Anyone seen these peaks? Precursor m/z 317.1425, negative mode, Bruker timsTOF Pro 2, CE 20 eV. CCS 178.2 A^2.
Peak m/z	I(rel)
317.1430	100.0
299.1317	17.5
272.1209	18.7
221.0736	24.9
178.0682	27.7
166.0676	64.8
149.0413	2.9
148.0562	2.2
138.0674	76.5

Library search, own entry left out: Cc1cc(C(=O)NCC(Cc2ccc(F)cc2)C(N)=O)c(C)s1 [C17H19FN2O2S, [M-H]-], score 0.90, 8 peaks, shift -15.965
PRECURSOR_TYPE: [M-H]-
So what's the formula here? C16H19FN4O2
Major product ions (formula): 299.1317 C16H16FN4O-, 272.1209 C15H15FN3O-, 221.0736 C11H10FN2O2-, 178.0682 C10H9FNO-, 166.0676 C9H9FNO-, 138.0674 C6H8N3O-
Which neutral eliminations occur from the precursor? H2O (water) to 299.1317, CH3NO (formamide (or NH3 + CO)) to 272.1209
Candidate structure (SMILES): Cc1cc(C(=O)NCC(Cc2ccc(F)cc2)C(N)=O)n(C)n1
